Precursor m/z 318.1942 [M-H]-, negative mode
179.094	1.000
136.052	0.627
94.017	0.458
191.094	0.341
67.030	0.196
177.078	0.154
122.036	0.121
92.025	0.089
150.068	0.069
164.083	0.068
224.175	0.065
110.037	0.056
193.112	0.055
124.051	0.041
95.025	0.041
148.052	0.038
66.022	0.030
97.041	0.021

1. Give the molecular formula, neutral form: C16H25N5O2
2. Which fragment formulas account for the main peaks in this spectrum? 191.094 C9H11N4O-, 179.094 C8H11N4O-, 136.052 C6H6N3O-
3. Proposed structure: O=C(CN1CCN(C(=O)c2cn[nH]c2)CC1)NC1CCCCC1
4. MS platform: Bruker timsTOF Pro 2
5. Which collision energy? 60 eV
6. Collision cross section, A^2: 190.6
